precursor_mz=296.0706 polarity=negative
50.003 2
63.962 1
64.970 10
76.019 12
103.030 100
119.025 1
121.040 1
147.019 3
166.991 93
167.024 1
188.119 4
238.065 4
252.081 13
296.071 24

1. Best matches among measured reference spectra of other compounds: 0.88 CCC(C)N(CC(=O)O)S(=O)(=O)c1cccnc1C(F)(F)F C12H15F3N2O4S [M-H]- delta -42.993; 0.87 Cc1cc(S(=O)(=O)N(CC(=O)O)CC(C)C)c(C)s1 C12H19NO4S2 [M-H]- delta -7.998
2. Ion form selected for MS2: [M-H]-
3. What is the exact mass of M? 297.0783
4. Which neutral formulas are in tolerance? C7H16ClN7O2S (+1.4 ppm), C12H15N3O4S (-1.5 ppm), C10H9F2N7O2 (-2.4 ppm), C18H10F3N (+4.5 ppm); 22 CHNOPSFCl formulas within 5 ppm
5. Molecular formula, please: C12H15N3O4S
6. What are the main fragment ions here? 252.081 C11H14N3O2S-; 238.065 C10H12N3O2S-; 166.991 C6H3N2O2S-; 103.030 C6H3N2-; 76.019 C5H2N-; 64.970 HO2S-
7. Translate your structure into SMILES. c1(S(=O)(=O)N(CC(=O)O)CC(C)C)cncc(C#N)c1
8. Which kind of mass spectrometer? Orbitrap ID-X
9. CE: NCE 15/20/30/60 merged
